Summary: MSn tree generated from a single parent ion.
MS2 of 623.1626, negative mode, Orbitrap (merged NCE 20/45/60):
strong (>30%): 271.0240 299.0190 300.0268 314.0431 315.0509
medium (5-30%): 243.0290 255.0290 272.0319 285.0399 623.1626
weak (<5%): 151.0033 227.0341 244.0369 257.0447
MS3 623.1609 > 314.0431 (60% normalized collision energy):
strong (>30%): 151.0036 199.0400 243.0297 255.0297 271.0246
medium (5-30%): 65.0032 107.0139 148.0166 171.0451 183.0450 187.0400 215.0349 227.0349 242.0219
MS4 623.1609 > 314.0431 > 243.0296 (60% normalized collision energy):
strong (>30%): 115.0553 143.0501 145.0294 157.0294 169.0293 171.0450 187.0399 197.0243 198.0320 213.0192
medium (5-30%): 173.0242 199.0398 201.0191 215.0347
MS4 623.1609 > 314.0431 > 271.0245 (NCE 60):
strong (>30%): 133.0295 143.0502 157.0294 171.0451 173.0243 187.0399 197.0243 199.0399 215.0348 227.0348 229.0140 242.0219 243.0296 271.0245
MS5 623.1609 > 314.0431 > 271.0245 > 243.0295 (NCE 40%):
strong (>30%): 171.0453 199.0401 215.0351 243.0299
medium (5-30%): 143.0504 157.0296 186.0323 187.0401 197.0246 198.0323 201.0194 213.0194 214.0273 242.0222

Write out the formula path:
C28H31O16- -(C12H21O9)-> C16H10O7- -(C2H3O)-> C14H7O6- -(CO)-> C13H7O5-
ADDUCT	[M-H]-
FORMULA	C28H32O16
CLASS	Flavonoids / Flavonoid glycosides
NP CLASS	Shikimates and Phenylpropanoids / Flavonoids / Flavonols
SMILES	COc1cc(-c2oc3cc(O)cc(O)c3c(=O)c2OC2OC(COC3OC(C)C(O)C(O)C3O)C(O)C(O)C2O)ccc1O
